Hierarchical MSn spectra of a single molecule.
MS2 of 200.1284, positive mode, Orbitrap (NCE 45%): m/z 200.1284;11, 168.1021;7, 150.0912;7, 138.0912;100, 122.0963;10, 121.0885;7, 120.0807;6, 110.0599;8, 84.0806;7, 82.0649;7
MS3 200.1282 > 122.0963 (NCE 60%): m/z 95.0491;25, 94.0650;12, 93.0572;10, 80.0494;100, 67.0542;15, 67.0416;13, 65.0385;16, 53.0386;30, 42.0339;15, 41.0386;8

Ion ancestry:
C10H18NO3+ -(C2H6O3)-> C8H12N+
ADDUCT	[M+H]+
FORMULA	C10H17NO3
CLASS	Organoheterocyclic compounds > Quinuclidines > Quinuclidones
NAME	2-(Hydroxymethyl)-2-(methoxymethyl)-1-azabicyclo(2.2.2)octan-3-one
SMILES	COCC1(CO)C(=O)C2CCN1CC2
